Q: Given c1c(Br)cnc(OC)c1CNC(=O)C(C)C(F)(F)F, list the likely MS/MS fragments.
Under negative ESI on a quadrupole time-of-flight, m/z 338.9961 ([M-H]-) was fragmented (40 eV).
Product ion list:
78.9191(100.0) (Br-),
185.9571(6.4),
225.9380(2.2) (C7H3BrN2O2-),
240.9629(7.4) (C8H6BrN2O2-)
Ion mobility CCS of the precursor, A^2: 164.8
